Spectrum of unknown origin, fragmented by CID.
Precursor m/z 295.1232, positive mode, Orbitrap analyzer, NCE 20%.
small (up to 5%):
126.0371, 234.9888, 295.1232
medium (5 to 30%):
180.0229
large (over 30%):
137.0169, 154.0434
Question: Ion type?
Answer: [M+H]+
Question: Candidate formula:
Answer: C13H18N4O2S
Question: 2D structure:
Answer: O=C(NCc1cn2ccsc2n1)NC1CCC(O)CC1
